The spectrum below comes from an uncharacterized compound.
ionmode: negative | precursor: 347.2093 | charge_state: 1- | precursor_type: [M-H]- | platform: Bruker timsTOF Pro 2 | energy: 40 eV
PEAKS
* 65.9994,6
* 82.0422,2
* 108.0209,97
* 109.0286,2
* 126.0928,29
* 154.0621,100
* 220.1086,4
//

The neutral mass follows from [M-H]- as 347.2093 + 1.0073 = 348.2166 Da.
21 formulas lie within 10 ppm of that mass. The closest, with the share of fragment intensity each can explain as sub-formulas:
C11H28N10OS -0.7 ppm, 100%
C18H28N4O3 +1.3 ppm, 100%
C14H24N10O +9.0 ppm, 100%
Equal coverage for C18H28N4O3 and C14H24N10O in the MS/MS; the formula we report is C18H28N4O3 (+1.3 ppm, RDBE 7).
Working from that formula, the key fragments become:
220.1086 C11H14N3O2-, loss of C7H13NO
154.0621 C6H8N3O2-, loss of C12H19NO
126.0928 C7H12NO-, loss of C11H15N3O2
108.0209 C4H2N3O-, loss of C14H25NO2
65.9994 C3NO-, loss of C15H27N3O2
Product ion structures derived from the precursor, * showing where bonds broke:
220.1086 *CCC(CC*)n1[nH]cc(C(=O)OCC)c1=N
154.0621 *n1[nH]cc(C(=O)OCC)c1=N
126.0928 *N(*)C(=O)C1CCCCC1
108.0209 *C(=O)c1c[nH]n(*)c1=N
Spectrum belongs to ethyl 2-(1-cyclohexanecarbonylpiperidin-4-yl)-3-imino-2,3-dihydro-1H-pyrazole-4-carboxylate (C18H28N4O3); structure given as CCOC(=O)c1c[nH]n(C2CCN(C(=O)C3CCCCC3)CC2)c1=N.
Some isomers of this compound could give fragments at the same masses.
